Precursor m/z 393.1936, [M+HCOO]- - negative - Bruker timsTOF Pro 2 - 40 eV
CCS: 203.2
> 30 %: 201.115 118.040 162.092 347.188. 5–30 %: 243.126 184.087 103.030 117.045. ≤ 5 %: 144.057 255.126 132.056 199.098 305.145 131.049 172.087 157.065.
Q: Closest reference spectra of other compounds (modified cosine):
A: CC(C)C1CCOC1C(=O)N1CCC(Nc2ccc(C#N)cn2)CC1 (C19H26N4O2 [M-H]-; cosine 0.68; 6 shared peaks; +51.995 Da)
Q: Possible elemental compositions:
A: C21H24N4O (+1.1 ppm), C18H25FN4O2 (-2.2 ppm), C20H29ClN2O (-4.1 ppm), C16H30FN2O3P (-6.9 ppm), C10H24N10O4 (-8.0 ppm); 35 CHNOPSFCl formulas within 10 ppm
Q: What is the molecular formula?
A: C21H24N4O
Q: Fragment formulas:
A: 201.115 C11H13N4-, 162.092 C10H12NO-, 118.040 C6H4N3-
Q: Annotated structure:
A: N#Cc1ccc(NCC2CCCN2C(=O)CCCc2ccccc2)cn1
